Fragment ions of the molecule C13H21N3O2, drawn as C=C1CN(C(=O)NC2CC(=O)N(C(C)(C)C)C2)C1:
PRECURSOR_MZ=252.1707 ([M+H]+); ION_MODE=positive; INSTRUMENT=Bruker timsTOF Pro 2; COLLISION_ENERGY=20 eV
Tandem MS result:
Strong: 84.0452 113.0713 196.1088 | Medium: 140.1075 | Weak: 96.0447 252.1713
